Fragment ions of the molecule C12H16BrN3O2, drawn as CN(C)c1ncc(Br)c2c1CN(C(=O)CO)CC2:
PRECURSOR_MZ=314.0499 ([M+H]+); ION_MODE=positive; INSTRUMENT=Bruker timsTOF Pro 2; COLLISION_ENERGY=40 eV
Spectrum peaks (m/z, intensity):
# m/e, RA, ion
176.119, 100, C10H14N3+
218.129, 61, C12H16N3O+
175.111, 48, 
174.103, 44, C10H12N3+
239.018, 41, C10H12BrN2+
227.017, 40, C9H12BrN2+
146.085, 32, C9H10N2+
117.059, 23, C8H7N+
159.092, 18, C10H11N2+
206.105, 18, C11H14N2O2+
195.977, 16, C8H7BrN+
119.074, 15, C8H9N+
161.108, 15, C10H13N2+
